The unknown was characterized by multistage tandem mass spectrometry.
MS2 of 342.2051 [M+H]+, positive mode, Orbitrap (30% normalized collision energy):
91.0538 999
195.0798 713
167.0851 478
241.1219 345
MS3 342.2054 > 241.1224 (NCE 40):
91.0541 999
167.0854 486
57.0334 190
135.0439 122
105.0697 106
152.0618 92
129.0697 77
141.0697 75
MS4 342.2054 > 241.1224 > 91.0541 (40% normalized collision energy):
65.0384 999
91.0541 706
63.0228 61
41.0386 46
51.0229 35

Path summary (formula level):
C21H28NO3+ -(C5H11NO)-> C16H17O2+ -(C9H10O2)-> C7H7+
1. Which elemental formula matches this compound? C21H27NO3
2. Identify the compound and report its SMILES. CCOc1cccc(CNCC2CCCO2)c1OCc1ccccc1
3. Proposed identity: 1-[2-(benzyloxy)-3-ethoxyphenyl]-N-(tetrahydrofuran-2-ylmethyl)methanamine
